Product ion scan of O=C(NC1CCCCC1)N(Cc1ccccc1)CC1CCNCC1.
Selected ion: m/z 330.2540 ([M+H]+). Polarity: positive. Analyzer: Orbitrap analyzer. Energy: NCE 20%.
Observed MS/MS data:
[91.0543 5], [98.0964 100], [205.1701 94], [231.1496 14], [330.2541 87]
